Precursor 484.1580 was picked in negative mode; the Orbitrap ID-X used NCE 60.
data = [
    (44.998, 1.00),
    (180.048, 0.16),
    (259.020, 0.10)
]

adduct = [M+HCOO]-
neutral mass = 439.1599
candidate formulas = C20H29N3O4S2 (-0.3 ppm), C14H32Cl2FN5O3S (+2.5 ppm), C20H32ClF2NOS2 (+3.7 ppm); 95 CHNOPSFCl formulas within 5 ppm
formula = C20H29N3O4S2
fragments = 180.048 C9H10NOS-
rdbe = 8
name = N-CYCLOPENTYL-1-{[4-(PYRROLIDINE-1-CARBONYL)THIOPHEN-2-YL]SULFONYL}PIPERIDINE-4-CARBOXAMIDE
smiles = O=C(NC1CCCC1)C1CCN(S(=O)(=O)c2cc(C(=O)N3CCCC3)cs2)CC1
